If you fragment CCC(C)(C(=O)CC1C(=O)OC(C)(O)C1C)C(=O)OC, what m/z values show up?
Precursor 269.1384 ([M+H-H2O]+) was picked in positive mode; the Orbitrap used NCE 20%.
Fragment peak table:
mz=97.0648 | int=18 / mz=109.0648 | int=9 / mz=111.0441 | int=48 / mz=121.1012 | int=16 / mz=125.0597 | int=100 / mz=137.0598 | int=15 / mz=139.1119 | int=26 / mz=153.0547 | int=47 / mz=163.1120 | int=11 / mz=167.1069 | int=87 / mz=171.0654 | int=47 / mz=181.1226 | int=47 / mz=191.1070 | int=10 / mz=209.1176 | int=58 / mz=223.1333 | int=88 / mz=241.1439 | int=15
